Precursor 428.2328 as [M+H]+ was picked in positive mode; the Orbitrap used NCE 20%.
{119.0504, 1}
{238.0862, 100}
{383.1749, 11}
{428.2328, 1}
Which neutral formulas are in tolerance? C17H27F2N9O2 (-0.1 ppm), C27H29N3O2 (-1.1 ppm), C16H31F2N5O6 (+3.0 ppm), C18H38ClN3O4S (-3.8 ppm); 44 CHNOPSFCl formulas within 5 ppm
Formula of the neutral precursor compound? C27H29N3O2
Which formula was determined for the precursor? C27H30N3O2+
Formula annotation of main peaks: 383.1749 C25H23N2O2+, 238.0862 C15H12NO2+
Substructures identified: amide, tertiary amine, benzene ring
Canonical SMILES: Cc1ccccc1C(=O)Nc1ccc(C(=O)N2CCCC(N(C)C)c3ccccc32)cc1
Name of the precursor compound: Mozavaptan
